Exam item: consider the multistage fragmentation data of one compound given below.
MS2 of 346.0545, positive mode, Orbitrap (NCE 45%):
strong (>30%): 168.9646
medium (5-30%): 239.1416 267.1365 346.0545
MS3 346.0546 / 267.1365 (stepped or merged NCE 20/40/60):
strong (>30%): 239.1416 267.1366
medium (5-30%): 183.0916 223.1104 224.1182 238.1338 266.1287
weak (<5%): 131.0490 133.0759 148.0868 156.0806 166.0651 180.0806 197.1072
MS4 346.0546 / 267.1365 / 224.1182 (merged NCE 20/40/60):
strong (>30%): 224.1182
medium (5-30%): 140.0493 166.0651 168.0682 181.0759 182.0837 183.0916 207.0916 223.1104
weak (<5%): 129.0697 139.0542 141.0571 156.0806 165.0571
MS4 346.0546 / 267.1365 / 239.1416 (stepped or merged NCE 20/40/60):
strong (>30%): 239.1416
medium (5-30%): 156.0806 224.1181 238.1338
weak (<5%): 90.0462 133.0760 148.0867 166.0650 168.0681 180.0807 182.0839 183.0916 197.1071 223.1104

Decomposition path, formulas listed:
C16H17BrN3O+, minus Br gives C16H17N3O+, minus C2H3O gives C14H14N3+
C16H17BrN3O+, minus Br gives C16H17N3O+, minus CO gives C15H17N3+
adduct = [M+H]+
formula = C16H16BrN3O
smiles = Cc1nc(C)c2c(n1)N(Cc1ccc(Br)cc1)C(=O)CC2
